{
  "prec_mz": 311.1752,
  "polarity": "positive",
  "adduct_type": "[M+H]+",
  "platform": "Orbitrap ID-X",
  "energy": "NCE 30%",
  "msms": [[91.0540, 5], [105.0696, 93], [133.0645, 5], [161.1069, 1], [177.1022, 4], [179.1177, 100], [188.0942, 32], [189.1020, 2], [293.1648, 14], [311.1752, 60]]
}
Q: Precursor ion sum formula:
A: C19H23N2O2+
Q: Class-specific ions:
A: 91.0540 = benzyl/tropylium
Q: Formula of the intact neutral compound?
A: C19H22N2O2
Q: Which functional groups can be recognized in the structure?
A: amide; aniline nitrogen; benzene ring; morpholine
Q: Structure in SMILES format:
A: O=C(CCc1ccccc1)Nc1ccccc1N1CCOCC1
